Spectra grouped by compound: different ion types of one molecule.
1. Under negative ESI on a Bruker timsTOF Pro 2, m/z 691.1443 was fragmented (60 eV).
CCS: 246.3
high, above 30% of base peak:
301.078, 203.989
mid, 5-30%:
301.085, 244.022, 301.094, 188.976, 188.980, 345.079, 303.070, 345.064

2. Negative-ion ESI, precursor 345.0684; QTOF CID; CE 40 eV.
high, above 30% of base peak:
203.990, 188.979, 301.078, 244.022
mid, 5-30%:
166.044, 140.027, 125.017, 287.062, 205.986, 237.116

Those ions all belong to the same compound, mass 346.0758 from 691.1443 as [2M-H]-; 346.0757 from 345.0684 as [M-H]-.
Molecular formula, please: C14H19ClN2O4S. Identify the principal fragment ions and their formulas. from the [M-H]- precursor, 301.078 C13H18ClN2O2S-; 244.022 C10H11ClNO2S-; 203.990 C7H7ClNO2S-; 188.979 C7H6ClO2S-; 125.017 C7H6Cl-. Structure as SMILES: Cc1cc(S(=O)(=O)NC2CCN(CC(=O)O)CC2)ccc1Cl.
